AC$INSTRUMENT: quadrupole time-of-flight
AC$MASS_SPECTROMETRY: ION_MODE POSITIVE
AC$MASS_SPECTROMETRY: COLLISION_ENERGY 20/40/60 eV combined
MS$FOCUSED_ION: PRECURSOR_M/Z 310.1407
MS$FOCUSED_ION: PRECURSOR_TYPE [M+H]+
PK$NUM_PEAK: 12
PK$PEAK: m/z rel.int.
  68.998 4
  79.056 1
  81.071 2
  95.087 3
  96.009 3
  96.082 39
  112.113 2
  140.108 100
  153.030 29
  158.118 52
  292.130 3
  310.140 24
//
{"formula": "C14H19N3O5", "smiles": "Cn1c(=O)[nH]cc(C(=O)N2CCCC(CCC(=O)O)C2)c1=O"}
